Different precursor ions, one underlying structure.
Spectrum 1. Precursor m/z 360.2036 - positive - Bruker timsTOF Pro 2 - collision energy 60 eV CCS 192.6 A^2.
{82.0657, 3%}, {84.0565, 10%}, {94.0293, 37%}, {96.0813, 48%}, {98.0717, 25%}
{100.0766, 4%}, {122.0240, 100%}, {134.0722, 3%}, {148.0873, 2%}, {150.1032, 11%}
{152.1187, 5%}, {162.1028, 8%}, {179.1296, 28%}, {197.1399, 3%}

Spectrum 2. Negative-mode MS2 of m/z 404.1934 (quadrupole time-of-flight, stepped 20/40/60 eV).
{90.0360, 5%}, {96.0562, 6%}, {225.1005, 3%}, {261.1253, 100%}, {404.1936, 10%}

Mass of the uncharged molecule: 359.1963 from 360.2036 as [M+H]+, 359.1952 from 404.1934 as [M+HCOO]-.
{"formula": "C18H25N5O3", "fragments": "from the [M+H]+ precursor, 179.1296 C9H15N4+, 122.0240 C6H4NO2+, 98.0717 C4H8N3+, 96.0813 C6H10N+, 94.0293 C5H4NO+", "smiles": "CC(C)Oc1ccc(C(=O)N2CCCC(O)(Cc3nncn3C)C2)cn1"}
